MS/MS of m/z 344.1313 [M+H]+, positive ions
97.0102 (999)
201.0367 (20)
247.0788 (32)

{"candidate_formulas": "C19H21NO3S (-0.6 ppm), C10H23FN5O3PS (-0.9 ppm), C14H16F3N5O2 (-4.6 ppm); 29 CHNOPSFCl formulas within 5 ppm", "formula": "C19H21NO3S", "rdbe": "10", "smiles": "CCOc1cc(CNCc2ccco2)ccc1OCc1cccs1", "instrument": "Orbitrap ID-X", "collision_energy": "NCE 15%"}
